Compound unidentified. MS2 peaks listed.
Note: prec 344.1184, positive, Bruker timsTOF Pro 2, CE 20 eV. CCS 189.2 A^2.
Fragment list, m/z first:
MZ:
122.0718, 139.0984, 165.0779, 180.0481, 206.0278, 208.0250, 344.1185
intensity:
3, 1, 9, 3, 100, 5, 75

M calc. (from [M+H]+): 344.1184 - 1.0073 = 343.1111 Da
Even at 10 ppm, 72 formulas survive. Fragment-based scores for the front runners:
C14H22N3O3PS -2.4 ppm, 100%
C16H17N5O2S +2.4 ppm, 100%
C11H18ClN9S +4.9 ppm, 100%
C18H15F2N3O2 -6.1 ppm, 100%
Both C16H17N5O2S and C11H18ClN9S annotate the same product ions, yet the formula is C16H17N5O2S (+2.4 ppm, RDBE 11).
With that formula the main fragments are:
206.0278 C10H8NO2S+, loss of C6H10N4
165.0779 C7H9N4O+, loss of C9H9NOS
Annotation: Cc1ccc(-c2nc(C)c(C(=O)NCc3nnc4n3CCC4)s2)o1, C16H17N5O2S
